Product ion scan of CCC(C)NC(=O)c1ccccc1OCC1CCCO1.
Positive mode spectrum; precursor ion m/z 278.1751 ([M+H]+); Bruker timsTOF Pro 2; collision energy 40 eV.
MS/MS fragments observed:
83.0493 | 1.00 (C5H7O+) / 85.0650 | 0.14 (C5H9O+) / 95.0495 | 0.21 (C6H7O+) / 121.0289 | 0.55 (C7H5O2+) / 123.0448 | 0.36 (C7H7O2+) / 135.0441 | 0.24 (C8H7O2+) / 138.0558 | 0.13 (C7H8NO2+) / 159.0447 | 0.17 (C10H7O2+)
Collision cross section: 166.4
